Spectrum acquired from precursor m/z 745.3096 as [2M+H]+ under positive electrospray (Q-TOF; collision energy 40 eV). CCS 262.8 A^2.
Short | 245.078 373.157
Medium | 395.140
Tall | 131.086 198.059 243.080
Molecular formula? C20H24N2O3S
Parent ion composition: C40H49N4O6S2+
Exercise: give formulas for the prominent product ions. 198.059 C9H12NO2S+; 131.086 C10H11+
Write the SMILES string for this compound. Cc1ccc(S(C)(=O)=O)cc1NCC(=O)NC1CCCc2ccccc21
